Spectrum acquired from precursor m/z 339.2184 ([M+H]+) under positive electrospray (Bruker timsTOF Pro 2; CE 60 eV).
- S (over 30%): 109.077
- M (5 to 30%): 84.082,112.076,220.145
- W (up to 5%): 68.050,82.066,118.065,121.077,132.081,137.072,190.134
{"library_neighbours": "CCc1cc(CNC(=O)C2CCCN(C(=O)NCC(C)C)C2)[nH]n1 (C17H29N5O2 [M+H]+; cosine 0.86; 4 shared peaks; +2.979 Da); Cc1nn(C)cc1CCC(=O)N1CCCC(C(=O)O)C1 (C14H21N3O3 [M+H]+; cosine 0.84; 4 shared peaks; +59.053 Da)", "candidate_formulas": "C20H26N4O (+1.4 ppm), C20H34S2 (+2.8 ppm), C18H31N2O2P (-3.5 ppm), C10H27FN10S (-4.0 ppm); 26 CHNOPSFCl formulas within 10 ppm", "formula": "C20H26N4O", "smiles": "Cc1n[nH]c(C)c1CC(=O)N1CCCC1CN1CCc2ccccc21"}
